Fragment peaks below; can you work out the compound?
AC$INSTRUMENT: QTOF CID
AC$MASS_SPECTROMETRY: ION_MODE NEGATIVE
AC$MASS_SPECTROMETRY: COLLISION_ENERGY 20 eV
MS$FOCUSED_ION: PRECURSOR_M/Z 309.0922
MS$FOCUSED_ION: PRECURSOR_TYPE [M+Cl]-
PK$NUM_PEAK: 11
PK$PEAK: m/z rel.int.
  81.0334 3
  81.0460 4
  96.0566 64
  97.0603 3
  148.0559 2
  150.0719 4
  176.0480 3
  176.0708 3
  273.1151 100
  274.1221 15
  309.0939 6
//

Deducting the [M+Cl]- adduct from the precursor gives 309.0922 - 34.9694 = 274.1228 Da.
Of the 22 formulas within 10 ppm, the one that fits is C14H15FN4O (-0.7 ppm, RDBE 9).
Fragment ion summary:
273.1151 C14H14FN4O-, loss of hydrogen chloride (ClH)
150.0719 C9H9FN-, loss of C5H6ClN3O
96.0566 C4H6N3-, loss of C10H9ClFNO
81.0460 C4H5N2-, loss of C10H10ClFN2O
Assign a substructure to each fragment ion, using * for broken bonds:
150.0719 *NC1CC1c1ccc(F)cc1
96.0566 *Nc1ccnn1C
81.0460 *c1ccnn1C
Answer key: 3-[(1R,2S)-2-(4-fluorophenyl)cyclopropyl]-1-(1-methyl-1H-pyrazol-5-yl)urea (C14H15FN4O); SMILES c1cc(F)ccc1C1CC1NC(=O)Nc1ccnn1C
